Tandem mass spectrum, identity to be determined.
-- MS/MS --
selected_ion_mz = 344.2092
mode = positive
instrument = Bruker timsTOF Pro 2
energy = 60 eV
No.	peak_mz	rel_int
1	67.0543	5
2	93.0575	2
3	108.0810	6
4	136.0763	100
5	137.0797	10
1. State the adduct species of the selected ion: [M+H]+
2. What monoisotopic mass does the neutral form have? 343.2008
3. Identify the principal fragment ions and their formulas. 136.0763 C8H10NO+, 108.0810 C7H10N+, 67.0543 C5H7+
4. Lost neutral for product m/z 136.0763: C10H16N4O
5. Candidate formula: C18H25N5O2
6. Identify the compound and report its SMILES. Cc1cc(C(=O)NCC2CCC(c3nc(C4CC4)n[nH]3)O2)c(C)n1C
